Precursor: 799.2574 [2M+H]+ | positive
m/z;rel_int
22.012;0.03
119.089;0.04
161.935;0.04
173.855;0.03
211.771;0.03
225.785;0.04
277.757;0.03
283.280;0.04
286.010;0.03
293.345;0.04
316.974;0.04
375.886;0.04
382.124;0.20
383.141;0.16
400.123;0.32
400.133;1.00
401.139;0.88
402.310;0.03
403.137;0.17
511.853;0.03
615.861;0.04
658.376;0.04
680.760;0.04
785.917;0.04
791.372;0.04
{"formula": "C20H21N3O4S", "smiles": "O=C(Nc1ccc(S(=O)(=O)N2CC3CC4CC3C2C4O)cc1)c1ccccn1", "name": "N-[4-({2-hydroxy-4-azatricyclo[4.2.1.0,3,7]nonan-4-yl}sulfonyl)phenyl]pyridine-2-carboxamide", "instrument": "Bruker timsTOF Pro 2", "collision_energy": "40 eV", "ccs": "287.1"}
